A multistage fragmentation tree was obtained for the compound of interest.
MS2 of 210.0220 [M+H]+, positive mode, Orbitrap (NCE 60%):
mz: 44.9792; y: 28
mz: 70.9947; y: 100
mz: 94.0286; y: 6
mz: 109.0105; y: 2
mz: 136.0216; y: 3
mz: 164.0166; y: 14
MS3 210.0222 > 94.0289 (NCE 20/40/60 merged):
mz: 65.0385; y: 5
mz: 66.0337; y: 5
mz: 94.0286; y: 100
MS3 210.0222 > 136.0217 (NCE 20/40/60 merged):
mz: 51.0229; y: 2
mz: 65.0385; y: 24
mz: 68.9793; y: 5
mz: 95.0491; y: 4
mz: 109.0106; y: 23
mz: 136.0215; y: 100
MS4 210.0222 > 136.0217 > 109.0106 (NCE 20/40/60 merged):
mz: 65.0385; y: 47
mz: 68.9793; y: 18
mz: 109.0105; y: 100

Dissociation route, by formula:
C9H8NO3S+ -(C2H2O3)-> C7H6NS+ -(CHN)-> C6H5S+
Write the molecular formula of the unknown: C9H7NO3S
Structural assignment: O=C(O)Cc1csc(-c2ccco2)n1
